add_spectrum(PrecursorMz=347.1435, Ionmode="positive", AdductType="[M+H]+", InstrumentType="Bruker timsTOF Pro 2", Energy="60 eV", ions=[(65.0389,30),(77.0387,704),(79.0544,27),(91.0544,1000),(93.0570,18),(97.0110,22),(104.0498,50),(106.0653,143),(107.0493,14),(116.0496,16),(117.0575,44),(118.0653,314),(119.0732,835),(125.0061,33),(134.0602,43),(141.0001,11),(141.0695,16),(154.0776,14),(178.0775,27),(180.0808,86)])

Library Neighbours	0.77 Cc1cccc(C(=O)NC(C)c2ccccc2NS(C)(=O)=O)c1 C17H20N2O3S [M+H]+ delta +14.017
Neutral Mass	346.1351
Candidate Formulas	C15H21ClF2N4O (-2.8 ppm), C18H22N2O3S (+3.2 ppm), C15H26N2O3S2 (-6.5 ppm); 77 CHNOPSFCl formulas within 10 ppm
Formula	C18H22N2O3S
Fragments	125.0061 C6H5OS+, 119.0732 C8H9N+, 118.0653 C8H8N+, 117.0575 C8H7N+, 106.0653 C7H8N+, 104.0498 C7H6N+, 91.0544 C7H7+, 77.0387 C6H5+
Smiles	C1CN(Cc2ccc(C)c(NS(=O)(=O)c3ccccc3)c2)CCO1
Name	N-{2-methyl-5-[(morpholin-4-yl)methyl]phenyl}benzenesulfonamide
